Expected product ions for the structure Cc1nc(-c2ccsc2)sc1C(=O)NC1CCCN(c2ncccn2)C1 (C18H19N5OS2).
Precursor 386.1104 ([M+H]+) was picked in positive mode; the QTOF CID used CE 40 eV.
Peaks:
# LOW, below 5%
138.9678
# MID, 5-30%
108.0561 [C5H6N3+] 134.0715 [C7H8N3+] 162.1032 [C9H12N3+] 209.9851
# HIGH, above 30% of base peak
179.9942 [C8H6NS2+] 207.9893 [C9H6NOS2+]
